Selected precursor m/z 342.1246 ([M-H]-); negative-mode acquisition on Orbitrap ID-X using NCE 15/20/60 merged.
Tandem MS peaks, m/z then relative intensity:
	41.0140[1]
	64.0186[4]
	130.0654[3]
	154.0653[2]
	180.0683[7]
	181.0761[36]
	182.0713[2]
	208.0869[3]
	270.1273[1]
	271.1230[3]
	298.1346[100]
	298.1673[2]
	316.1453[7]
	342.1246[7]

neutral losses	CO2 (carbon dioxide) to 298.1346
formula	C21H17N3O2
smiles	c1(C)ccc(-c2[nH]nc3nc(-c4ccc(C)cc4)cc(C(=O)O)c23)cc1
